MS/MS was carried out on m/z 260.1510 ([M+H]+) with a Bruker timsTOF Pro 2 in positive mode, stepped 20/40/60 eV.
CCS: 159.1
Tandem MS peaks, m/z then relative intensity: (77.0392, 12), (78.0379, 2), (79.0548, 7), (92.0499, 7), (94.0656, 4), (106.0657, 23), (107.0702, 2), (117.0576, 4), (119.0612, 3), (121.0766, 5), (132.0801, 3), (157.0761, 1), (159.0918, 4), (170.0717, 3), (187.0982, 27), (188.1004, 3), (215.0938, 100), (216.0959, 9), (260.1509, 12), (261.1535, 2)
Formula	C13H17N5O
Smiles	Cc1ccc(CNc2[nH]ncc2C(=O)N(C)C)nc1
